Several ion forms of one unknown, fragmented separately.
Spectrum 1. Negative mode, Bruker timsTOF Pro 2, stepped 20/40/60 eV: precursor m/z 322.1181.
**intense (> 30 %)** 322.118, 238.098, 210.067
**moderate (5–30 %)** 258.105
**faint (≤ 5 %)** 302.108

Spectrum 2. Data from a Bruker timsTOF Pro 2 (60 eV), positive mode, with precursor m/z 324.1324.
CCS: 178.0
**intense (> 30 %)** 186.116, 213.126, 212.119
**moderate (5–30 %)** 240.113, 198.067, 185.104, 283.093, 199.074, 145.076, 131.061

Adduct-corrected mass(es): 323.1254 from 322.1181 as [M-H]-, 323.1251 from 324.1324 as [M+H]+.
Q: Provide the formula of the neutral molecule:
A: C16H16F3N3O
Q: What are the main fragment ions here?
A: from the [M-H]- precursor, 258.105 C14H13FN3O-; 238.098 C14H12N3O-; 210.067 C12H8N3O-
Q: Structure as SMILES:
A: O=C(CC(F)(F)F)Nc1cccc(-c2cn3c(n2)CCCC3)c1
